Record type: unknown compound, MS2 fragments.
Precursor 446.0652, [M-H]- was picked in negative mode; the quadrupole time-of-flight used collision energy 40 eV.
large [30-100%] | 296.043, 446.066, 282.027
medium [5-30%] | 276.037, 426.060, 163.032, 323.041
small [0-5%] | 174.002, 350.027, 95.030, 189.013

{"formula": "C20H18FN3O4S2", "smiles": "C1CN(S(=O)(=O)c2ccc(-c3csc(NC(=O)c4ccccc4F)n3)cc2)CCO1", "name": "2-fluoro-N-{4-[4-(morpholine-4-sulfonyl)phenyl]-1,3-thiazol-2-yl}benzamide"}
